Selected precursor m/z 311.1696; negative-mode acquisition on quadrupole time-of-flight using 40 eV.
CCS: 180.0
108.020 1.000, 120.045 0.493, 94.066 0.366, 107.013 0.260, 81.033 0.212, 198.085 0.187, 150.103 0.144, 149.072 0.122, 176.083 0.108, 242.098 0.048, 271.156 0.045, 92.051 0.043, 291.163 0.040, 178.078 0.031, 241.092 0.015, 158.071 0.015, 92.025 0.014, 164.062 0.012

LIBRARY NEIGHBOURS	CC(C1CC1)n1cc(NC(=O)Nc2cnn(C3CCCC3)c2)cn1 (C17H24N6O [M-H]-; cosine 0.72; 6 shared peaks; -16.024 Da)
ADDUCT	[M-H]-
NEUTRAL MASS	312.1762
FORMULA	C15H22F2N4O
FRAGMENTS	120.045 C7H6NO-; 108.020 C4H2N3O-; 107.013 C4HN3O-; 94.066 C6H8N-; 81.033 C5H5O-
SMILES	CC(C1CC1)n1cc(NC(=O)N2CCC(F)(F)C(C)C2)cn1
